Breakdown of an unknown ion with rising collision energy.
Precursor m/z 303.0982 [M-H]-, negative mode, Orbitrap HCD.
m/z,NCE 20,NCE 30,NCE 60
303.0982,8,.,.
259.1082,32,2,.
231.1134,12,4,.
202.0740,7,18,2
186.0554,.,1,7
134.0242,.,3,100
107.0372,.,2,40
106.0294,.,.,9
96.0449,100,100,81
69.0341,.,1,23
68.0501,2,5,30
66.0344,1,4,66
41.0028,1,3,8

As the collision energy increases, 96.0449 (C5H6NO-) gives way to 134.0242 (C7H4NO2-) as the dominant ion.
{"fragments": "259.1082 C14H15N2O3-, 231.1134 C13H15N2O2-, 134.0242 C7H4NO2-, 107.0372 C6H5NO-, 96.0449 C5H6NO-, 68.0501 C4H6N-, 66.0344 C4H4N-", "formula": "C15H16N2O5", "smiles": "CCOc1ccc(NC(=O)CCc2ocnc2C(=O)O)cc1"}
